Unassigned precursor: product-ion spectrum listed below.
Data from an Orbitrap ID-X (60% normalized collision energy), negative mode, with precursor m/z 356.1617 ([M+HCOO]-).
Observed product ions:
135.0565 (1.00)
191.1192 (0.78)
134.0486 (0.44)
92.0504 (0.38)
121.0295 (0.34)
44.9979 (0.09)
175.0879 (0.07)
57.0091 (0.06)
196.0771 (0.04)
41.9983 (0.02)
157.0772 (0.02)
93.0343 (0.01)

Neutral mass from [M+HCOO]-: 356.1617 - 44.9982 = 311.1635 Da.
Taking C18H21N3O2 from the 13 candidates at 5 ppm (+0.4 ppm error, RDBE 10).
Top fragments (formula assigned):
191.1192 C11H15N2O-, loss of C8H7NO3
175.0879 C10H11N2O-, loss of C9H11NO3
135.0565 C7H7N2O-, loss of C12H15NO3
134.0486 C7H6N2O-, loss of C12H16NO3
92.0504 C6H6N-, loss of C13H16N2O4
The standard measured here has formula C18H21N3O2 and structure CC(C)(C)N(NC(=O)Nc1ccccc1)C(=O)c1ccccc1.
